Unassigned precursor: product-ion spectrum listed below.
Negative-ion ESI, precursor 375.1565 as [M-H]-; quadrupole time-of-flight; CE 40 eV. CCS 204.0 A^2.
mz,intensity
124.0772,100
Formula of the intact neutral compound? C19H24N2O6. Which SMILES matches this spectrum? O=C(NC(CC(=O)O)c1ccc(OC)cc1OC)c1cc(C(C)(C)C)on1.
